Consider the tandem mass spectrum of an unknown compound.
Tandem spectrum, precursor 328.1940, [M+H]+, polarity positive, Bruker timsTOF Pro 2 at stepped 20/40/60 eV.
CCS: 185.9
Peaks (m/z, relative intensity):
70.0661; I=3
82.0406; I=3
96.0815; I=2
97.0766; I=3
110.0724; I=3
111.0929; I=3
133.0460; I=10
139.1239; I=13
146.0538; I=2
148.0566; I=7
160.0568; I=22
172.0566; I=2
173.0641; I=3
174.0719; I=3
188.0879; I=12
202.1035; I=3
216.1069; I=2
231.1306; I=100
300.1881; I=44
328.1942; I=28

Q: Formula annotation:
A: C18H22FN5
Q: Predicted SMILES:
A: CCn1nncc1CN1CCC(c2c[nH]c3ccc(F)cc23)CC1
